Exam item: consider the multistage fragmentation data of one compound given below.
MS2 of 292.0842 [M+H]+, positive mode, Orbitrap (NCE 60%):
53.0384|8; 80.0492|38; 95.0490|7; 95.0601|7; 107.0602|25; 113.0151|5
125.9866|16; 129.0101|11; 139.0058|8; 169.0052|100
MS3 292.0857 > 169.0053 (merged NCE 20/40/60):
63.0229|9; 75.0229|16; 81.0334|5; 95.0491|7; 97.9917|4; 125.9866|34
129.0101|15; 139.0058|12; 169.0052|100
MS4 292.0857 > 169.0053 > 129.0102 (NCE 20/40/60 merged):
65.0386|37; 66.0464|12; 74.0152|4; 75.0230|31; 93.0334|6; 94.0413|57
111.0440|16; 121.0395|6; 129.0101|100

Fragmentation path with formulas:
C14H15ClN3O2+ -(C6H9N3)-> C8H6ClO2+ -(C2O)-> C6H6ClO+
{"formula": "C14H14ClN3O2", "smiles": "COc1cc(Cl)ccc1C(=O)N1CCc2nc[nH]c2C1", "name": "5-(4-CHLORO-2-METHOXYBENZOYL)-4,5,6,7-TETRAHYDRO-1H-IMIDAZO[4,5-C]PYRIDINE"}
